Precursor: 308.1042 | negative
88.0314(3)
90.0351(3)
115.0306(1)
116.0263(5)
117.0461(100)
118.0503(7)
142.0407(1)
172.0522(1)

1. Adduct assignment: [M-H]-
2. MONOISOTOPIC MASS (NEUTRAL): 309.1113
3. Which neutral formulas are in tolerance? C17H15N3O3 (+0.4 ppm), C10H20FN5OS2 (+6.9 ppm), C7H16ClF4N7 (+7.4 ppm), C11H20ClN3O5 (+7.5 ppm); 41 CHNOPSFCl formulas within 10 ppm
4. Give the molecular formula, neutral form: C17H15N3O3
5. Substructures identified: carboxylic acid, amide, benzene ring, pyrazole
6. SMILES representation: O=C(NC(Cc1ccccc1)C(=O)O)c1n[nH]c2ccccc12
7. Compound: 2-[(1H-indazol-3-yl)formamido]-3-phenylpropanoic acid
8. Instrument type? Bruker timsTOF Pro 2
9. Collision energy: 60 eV
10. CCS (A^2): 171.9
